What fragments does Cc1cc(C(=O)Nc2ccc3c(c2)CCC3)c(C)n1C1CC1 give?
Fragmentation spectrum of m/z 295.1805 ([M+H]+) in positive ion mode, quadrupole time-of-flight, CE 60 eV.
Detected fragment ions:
[77.039, 41]
[91.055, 54]
[93.058, 35]
[94.066, 63]
[120.045, 59]
[121.053, 73]
[122.060, 40]
[162.092, 100]
